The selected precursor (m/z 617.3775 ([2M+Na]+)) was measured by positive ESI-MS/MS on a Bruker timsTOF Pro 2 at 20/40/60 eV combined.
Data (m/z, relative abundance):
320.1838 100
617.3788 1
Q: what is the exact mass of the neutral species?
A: 297.1940
Q: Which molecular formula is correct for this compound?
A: C16H27NO4
Q: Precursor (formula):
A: C32H54N2NaO8+
Q: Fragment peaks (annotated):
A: 320.1838 C16H27NNaO4+
Q: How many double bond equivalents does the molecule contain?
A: 4
